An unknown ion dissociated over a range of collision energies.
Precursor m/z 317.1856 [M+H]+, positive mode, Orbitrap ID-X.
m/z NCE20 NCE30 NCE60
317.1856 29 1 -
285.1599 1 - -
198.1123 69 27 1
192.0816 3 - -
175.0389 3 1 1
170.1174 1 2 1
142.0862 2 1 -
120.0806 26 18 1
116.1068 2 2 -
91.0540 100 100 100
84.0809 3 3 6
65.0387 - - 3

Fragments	198.1123 C10H16NO3+; 120.0806 C8H10N+; 91.0540 C7H7+
Formula	C18H24N2O3
Smiles	COC1CCCN(C(=O)C2CC(=O)N(Cc3ccccc3)C2)C1
